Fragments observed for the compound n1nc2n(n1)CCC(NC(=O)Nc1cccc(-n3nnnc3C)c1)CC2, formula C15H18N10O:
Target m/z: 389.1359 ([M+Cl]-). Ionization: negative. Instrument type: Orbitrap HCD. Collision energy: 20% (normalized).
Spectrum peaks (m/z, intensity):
S > 30 %: [353.1585 [C15H17N10O-]	174.0778 [C8H8N5-]]
M 5–30 %: [389.1356	152.0935 [C6H10N5-]]
W ≤ 5 %: [178.0726 [C7H8N5O-]]
